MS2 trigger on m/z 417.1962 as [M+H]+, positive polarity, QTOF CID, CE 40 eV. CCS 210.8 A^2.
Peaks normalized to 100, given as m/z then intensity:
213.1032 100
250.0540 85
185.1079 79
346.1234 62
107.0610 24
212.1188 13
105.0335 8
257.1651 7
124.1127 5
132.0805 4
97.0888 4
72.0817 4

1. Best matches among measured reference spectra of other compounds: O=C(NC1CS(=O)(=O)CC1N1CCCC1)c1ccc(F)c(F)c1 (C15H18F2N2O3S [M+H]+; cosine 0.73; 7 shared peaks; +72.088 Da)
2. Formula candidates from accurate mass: C14H34ClN6O2PS (-0.2 ppm), C21H28N4O3S (+1.7 ppm), C13H24N10O6 (+2.2 ppm), C20H31Cl2FN4 (-4.9 ppm), C13H26F6N4O4 (+7.4 ppm); 126 CHNOPSFCl formulas within 10 ppm
3. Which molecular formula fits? C21H28N4O3S
4. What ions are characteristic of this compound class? 105.0335 = benzoyl
5. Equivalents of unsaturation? 10
6. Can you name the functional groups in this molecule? amide; sulfone; tertiary amine; benzene ring; pyrrolidine; pyrazole
7. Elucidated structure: c1cc(Cn2nc(C)cc2C)ccc1C(=O)NC1CS(=O)(=O)CC1N1CCCC1
